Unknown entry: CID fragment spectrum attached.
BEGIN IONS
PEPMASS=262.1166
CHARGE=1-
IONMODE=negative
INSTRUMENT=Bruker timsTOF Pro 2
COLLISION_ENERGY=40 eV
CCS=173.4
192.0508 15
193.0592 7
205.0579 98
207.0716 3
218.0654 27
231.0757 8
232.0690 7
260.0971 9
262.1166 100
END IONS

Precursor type [M-H]-; M(neutral) = 262.1166 + 1.0073 = 263.1239 Da.
Of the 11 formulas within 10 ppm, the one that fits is C14H15F2N3 (+1.8 ppm, RDBE 8).
Top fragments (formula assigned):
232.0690 C12H8F2N3-, loss of C2H6
231.0757 C13H9F2N2-, loss of CH5N
218.0654 C12H8F2N2-, loss of C2H6N
205.0579 C11H7F2N2-, loss of C3H7N
192.0508 C10H6F2N2-, loss of C4H8N
Which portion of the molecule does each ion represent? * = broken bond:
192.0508 *C(*)c1ncc(-c2ccc(F)c(F)c2)[nH]1
Spectrum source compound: Fc1ccc(-c2cnc(C3CCNCC3)[nH]2)cc1F, C14H15F2N3.
